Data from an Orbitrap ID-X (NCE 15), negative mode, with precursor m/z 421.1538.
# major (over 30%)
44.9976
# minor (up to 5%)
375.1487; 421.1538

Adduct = [M+HCOO]-
Candidate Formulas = C18H24N4O3S (-3.5 ppm), C10H26ClFN8O2S (-4.3 ppm), C19H30Cl2O3 (-4.3 ppm); 47 CHNOPSFCl formulas within 5 ppm
Formula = C18H24N4O3S
Precursor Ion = C19H25N4O5S-
Smiles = Cn1cnc(S(=O)(=O)N2CCC(C(=O)NCCc3ccccc3)CC2)c1
